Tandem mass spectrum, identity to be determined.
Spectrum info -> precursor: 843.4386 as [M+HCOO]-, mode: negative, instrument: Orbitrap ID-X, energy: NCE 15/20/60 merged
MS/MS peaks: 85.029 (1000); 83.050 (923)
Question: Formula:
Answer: C41H66O15
Question: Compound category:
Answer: Lipids and lipid-like molecules > Steroids and steroid derivatives > Steroidal glycosides
Question: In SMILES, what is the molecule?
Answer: COC1CC(OC2CCC3(C)C(=CCC4C3C(O)C(O)C3(C)C(C(C)=O)CCC43O)C2)OC(C)C1OC1CC(OC)C(OC2OC(C)C(O)C(O)C2O)C(C)O1
